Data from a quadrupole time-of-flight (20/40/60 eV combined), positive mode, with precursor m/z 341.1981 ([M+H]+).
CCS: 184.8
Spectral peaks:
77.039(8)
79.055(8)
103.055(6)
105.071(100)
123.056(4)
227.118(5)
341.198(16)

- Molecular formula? C19H24N4O2
- Connectivity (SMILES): Cc1ccc(Cn2nc(C)c(C(=O)N3CCNC(=O)CC3)c2C)cc1
- Compound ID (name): 1-{3,5-dimethyl-1-[(4-methylphenyl)methyl]-1H-pyrazole-4-carbonyl}-1,4-diazepan-5-one
